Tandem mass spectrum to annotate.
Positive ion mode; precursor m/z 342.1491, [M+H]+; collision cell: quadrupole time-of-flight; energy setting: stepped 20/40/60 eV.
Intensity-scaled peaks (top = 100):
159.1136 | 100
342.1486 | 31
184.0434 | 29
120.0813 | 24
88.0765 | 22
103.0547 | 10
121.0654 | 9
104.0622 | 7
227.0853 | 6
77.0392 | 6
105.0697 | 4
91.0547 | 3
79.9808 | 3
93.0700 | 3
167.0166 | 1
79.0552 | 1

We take [M+H]+, so the intact neutral weighs 342.1491 - 1.0073 = 341.1418 Da.
The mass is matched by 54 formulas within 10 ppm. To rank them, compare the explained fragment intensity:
C14H21FN5O2P +0.4 ppm, 100%
C15H23N3O4S +2.6 ppm, 100%
C13H17F2N7O2 +1.9 ppm, 99%
C16H16FN7O +5.2 ppm, 99%
C9H24N7O3PS +5.7 ppm, 95%
Coverage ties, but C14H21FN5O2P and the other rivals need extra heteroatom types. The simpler C15H23N3O4S is right (+2.6 ppm; RDBE 6).
Fragment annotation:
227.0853 C10H15N2O2S+, loss of C5H9NO2
184.0434 C8H10NO2S+, loss of C7H14N2O2
159.1136 C7H15N2O2+, loss of C8H9NO2S
105.0697 C8H9+, loss of C7H15N3O4S
104.0622 C8H8+, loss of C7H16N3O4S
103.0547 C8H7+, loss of C7H17N3O4S
88.0765 C4H10NO+, loss of C11H14N2O3S
77.0392 C6H5+, loss of C9H19N3O4S; phenyl
Annotated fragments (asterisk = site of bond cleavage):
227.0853 *CN(C)C(C)c1ccc(S(N)(=O)=O)cc1
184.0434 *C(C)c1ccc(S(N)(=O)=O)cc1
159.1136 *N(C)CC(=O)N1CCOCC1
105.0697 *c1ccc(C(*)C)cc1
Confirmed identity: 4-(1-{methyl[2-(morpholin-4-yl)-2-oxoethyl]amino}ethyl)benzene-1-sulfonamide, C15H23N3O4S, CC(c1ccc(S(N)(=O)=O)cc1)N(C)CC(=O)N1CCOCC1
